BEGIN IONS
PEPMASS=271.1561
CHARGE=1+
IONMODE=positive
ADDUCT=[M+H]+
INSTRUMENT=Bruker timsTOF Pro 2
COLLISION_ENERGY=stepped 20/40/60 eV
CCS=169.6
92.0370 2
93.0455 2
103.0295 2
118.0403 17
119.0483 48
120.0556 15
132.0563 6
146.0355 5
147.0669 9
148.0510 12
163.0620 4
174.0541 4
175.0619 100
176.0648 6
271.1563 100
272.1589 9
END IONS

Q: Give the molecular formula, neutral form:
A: C15H18N4O
Q: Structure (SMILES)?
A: O=C(c1cnc2[nH]cnc2c1)N1CCC1C1CCCC1
